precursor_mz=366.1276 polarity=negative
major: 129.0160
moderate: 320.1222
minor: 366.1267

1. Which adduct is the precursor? [M+HCOO]-
2. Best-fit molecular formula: C16H17F2N3O2
3. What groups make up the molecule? urea, benzene ring, pyridine, aryl fluoride
4. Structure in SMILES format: CC(NC(=O)NCCOc1ccc(F)c(F)c1)c1ccncc1
5. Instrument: Bruker timsTOF Pro 2
6. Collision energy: 20 eV
7. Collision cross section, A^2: 187.3
